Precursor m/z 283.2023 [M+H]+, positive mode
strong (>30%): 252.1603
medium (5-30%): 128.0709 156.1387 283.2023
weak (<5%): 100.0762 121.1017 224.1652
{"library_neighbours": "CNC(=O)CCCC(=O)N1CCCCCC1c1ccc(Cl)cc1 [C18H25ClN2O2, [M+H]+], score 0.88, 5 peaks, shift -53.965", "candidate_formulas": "C15H26N2O3 (+2.4 ppm), C9H27N6O2P (+6.1 ppm), C15H26F4 (-7.2 ppm), C8H23FN8O2 (+7.9 ppm), C15H29ClF2 (+8.6 ppm); 10 CHNOPSFCl formulas within 10 ppm", "formula": "C15H26N2O3", "smiles": "CNC(=O)CCCC(=O)N1CCC2(CCOCC2)C1C", "name": "N-methyl-5-{1-methyl-8-oxa-2-azaspiro[4.5]decan-2-yl}-5-oxopentanamide", "instrument": "Bruker timsTOF Pro 2", "collision_energy": "20 eV"}
